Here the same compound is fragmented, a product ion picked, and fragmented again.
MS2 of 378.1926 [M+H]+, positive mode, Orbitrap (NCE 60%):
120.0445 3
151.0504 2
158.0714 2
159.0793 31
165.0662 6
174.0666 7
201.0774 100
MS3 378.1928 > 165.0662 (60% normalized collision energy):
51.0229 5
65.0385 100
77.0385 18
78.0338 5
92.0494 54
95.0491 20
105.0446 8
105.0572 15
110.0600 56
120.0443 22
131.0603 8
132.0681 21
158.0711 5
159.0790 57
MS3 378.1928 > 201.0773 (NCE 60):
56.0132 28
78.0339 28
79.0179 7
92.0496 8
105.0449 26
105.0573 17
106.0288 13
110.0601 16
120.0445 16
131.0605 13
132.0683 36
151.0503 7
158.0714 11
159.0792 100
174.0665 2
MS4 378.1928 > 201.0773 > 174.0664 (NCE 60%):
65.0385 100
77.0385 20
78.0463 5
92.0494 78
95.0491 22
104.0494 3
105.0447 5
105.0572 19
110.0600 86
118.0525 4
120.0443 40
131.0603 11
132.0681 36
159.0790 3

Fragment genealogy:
C21H24N5O2+ -(C11H15NO)-> C10H9N4O+ -(CHN)-> C9H8N3O+
Q: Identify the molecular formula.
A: C21H23N5O2
Q: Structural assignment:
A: CC1CN(C(=O)NCc2ccc(-n3ccnc3)nc2)CC(c2ccccc2)O1
